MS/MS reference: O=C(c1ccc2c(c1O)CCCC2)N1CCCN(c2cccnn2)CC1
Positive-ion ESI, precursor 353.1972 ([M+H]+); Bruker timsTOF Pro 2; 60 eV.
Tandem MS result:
91.055(0.19);107.049(0.10);108.056(0.38);119.086(0.12);122.071(0.12);124.088(0.09);132.057(0.10);134.070(0.11);136.088(0.56);162.104(0.10);175.076(1.00);179.131(0.15)
CCS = 180.4
